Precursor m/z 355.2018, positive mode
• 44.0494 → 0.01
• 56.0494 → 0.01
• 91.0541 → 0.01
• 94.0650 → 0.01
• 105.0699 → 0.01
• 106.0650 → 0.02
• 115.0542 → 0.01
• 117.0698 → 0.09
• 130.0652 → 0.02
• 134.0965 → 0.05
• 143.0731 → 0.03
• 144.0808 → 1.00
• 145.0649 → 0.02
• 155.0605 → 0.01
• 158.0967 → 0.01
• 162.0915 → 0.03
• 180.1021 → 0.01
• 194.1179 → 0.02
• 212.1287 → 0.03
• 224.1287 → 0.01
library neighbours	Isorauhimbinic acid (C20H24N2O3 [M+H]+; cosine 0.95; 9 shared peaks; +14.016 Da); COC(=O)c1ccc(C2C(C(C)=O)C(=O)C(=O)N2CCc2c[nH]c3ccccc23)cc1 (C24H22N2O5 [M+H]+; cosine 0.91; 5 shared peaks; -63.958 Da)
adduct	[M+H]+
candidate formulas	C21H26N2O3 (+0.5 ppm), C16H27ClN6O (+2.9 ppm), C11H27FN8O2S (-4.7 ppm); 22 CHNOPSFCl formulas within 5 ppm
formula	C21H26N2O3
precursor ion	C21H27N2O3+
class	Alkaloids and derivatives / Yohimbine alkaloids
np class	Alkaloids; Tryptophan alkaloids
groups	ester, alcohol, methoxy, tertiary amine, benzene ring, indole, piperidine
smiles	C12CC3c4[nH]c5ccccc5c4CCN3CC1CCC(O)C2C(=O)OC
reported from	Catharanthus roseus, Rauvolfia serpentina, Uncaria callophylla, among others
instrument	Orbitrap ID-X
collision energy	NCE 60%
